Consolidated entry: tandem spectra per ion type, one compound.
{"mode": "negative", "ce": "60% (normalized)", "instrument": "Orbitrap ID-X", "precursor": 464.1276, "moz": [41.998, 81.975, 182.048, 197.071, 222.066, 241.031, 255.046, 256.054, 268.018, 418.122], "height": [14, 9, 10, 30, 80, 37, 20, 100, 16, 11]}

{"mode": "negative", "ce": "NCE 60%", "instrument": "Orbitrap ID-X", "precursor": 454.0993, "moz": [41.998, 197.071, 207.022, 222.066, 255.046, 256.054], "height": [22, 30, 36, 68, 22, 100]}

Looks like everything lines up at 419.1294 from 464.1276 as [M+HCOO]-; 419.1299 from 454.0993 as [M+Cl]- neutral.
Q: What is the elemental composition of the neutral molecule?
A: C23H21N3O3S
Q: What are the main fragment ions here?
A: from the [M+HCOO]- precursor, 418.122 C23H20N3O3S-, 268.018 C13H6N3O2S-, 256.054 C13H10N3OS-, 222.066 C13H8N3O-, 41.998 CNO-
Q: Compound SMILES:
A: COc1cccc(CCC(=O)Nc2ccc3c(c2)Sc2ncccc2C(=O)N3C)c1
